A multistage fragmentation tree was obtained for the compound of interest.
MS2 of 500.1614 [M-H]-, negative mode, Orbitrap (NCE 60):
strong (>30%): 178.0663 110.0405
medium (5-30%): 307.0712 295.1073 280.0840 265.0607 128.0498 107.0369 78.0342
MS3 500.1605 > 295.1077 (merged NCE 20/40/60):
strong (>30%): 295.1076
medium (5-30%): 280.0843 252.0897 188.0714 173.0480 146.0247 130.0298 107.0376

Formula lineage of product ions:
C28H23FN3O5- -(C11H8FNO2)-> C17H15N2O3-
Formula: C28H24FN3O5
Class: Ethers
Smiles: COc1cc2nccc(Oc3ccc(NC(=O)C4(C(=O)Nc5ccc(F)cc5)CC4)cc3)c2cc1OC
Name: Cabozantinib
